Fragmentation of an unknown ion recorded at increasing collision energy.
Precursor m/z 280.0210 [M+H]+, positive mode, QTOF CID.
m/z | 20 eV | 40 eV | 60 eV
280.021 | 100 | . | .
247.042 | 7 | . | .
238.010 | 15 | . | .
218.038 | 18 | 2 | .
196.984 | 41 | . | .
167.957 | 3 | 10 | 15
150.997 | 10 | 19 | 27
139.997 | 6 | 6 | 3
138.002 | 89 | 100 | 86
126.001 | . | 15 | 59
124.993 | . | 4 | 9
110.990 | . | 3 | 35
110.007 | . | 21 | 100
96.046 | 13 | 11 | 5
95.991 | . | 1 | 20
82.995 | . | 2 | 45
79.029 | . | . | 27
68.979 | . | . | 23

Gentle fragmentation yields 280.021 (C11H10N3O2S2+) as the main ion, while stronger fragmentation makes 110.007 (C5H4NS+) the main ion.
Q: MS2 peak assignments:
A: 238.010 C9H8N3OS2+; 196.984 C7H5N2OS2+; 167.957 C6H2NOS2+; 150.997 C6H3N2OS+; 126.001 C5H4NOS+; 110.990 C5H3OS+; 110.007 C5H4NS+; 96.046 C5H6NO+
Q: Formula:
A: C11H9N3O2S2
Q: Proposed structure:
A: Cc1cc(CSc2nc3sccc3c(=O)[nH]2)no1
